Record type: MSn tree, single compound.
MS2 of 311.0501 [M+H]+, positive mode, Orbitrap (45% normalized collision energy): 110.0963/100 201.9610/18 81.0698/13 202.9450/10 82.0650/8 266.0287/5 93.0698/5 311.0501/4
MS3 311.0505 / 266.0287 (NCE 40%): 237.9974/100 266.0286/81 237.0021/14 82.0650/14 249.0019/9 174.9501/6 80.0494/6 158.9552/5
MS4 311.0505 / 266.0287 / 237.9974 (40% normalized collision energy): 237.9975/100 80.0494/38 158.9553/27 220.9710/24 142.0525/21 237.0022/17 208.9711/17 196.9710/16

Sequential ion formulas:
C12H16BrN4O+, minus CH3NO gives C11H13BrN3+, minus C2H4 gives C9H9BrN3+
Formula: C12H15BrN4O
Smiles: c1nc(C(=O)NC23CCCC2NCC3)ncc1Br
